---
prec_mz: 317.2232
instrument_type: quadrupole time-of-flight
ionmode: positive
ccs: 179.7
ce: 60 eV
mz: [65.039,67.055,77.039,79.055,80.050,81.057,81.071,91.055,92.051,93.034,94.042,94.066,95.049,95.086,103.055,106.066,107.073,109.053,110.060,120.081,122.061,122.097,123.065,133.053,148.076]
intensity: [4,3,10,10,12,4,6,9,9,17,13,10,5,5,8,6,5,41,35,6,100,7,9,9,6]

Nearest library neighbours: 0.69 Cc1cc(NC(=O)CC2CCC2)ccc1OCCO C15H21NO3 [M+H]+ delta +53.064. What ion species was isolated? [M+H]+. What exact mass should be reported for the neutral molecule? 316.2151. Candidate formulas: C12H28N8S (+0.5 ppm), C19H28N2O2 (+2.7 ppm), C14H26F2N6 (-8.8 ppm); 12 CHNOPSFCl formulas within 10 ppm. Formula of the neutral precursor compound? C19H28N2O2. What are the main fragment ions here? 122.061 C7H8NO+, 110.060 C6H8NO+, 109.053 C6H7NO+, 94.042 C6H6O+, 93.034 C6H5O+. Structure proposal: CC(C)CN(CCCC1(C#N)CCOCC1)c1cccc(O)c1.
